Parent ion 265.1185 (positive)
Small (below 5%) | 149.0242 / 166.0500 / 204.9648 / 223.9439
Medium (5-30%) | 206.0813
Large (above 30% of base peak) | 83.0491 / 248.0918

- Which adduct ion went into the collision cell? [M+H]+
- Molecular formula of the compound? C13H16N2O4
- Proposed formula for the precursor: C13H17N2O4+
- Identify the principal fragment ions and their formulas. 248.0918 C13H14NO4+; 206.0813 C11H12NO3+; 83.0491 C5H7O+
- Which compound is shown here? 4-[(1-carbamoyl-2-methylpropan-2-yl)carbamoyl]benzoic acid
- Give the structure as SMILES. CC(C)(CC(N)=O)NC(=O)c1ccc(C(=O)O)cc1
- Instrument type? Orbitrap ID-X
- Collision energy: 15% (normalized)
